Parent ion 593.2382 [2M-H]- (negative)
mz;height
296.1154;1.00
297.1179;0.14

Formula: C15H15N5O2
Fragments: 296.1154 C15H14N5O2-
Instrument: Bruker timsTOF Pro 2
Collision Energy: 20 eV
Ccs: 247.9
